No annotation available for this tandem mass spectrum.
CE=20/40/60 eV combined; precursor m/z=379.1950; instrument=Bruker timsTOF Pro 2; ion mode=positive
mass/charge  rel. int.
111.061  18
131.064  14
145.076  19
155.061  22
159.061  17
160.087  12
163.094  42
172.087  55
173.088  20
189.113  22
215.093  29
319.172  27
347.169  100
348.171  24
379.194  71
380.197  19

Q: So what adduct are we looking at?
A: [M+H]+
Q: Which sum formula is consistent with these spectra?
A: C19H24F2N4O2
Q: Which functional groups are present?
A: amide; methoxy; aniline nitrogen; benzene ring; pyrazole
Q: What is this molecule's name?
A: 4-(difluoromethyl)-1-methoxy-N-{3-[(1-methyl-1H-pyrazol-4-yl)amino]phenyl}cyclohexane-1-carboxamide
Q: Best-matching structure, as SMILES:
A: COC1(C(=O)Nc2cccc(Nc3cnn(C)c3)c2)CCC(C(F)F)CC1
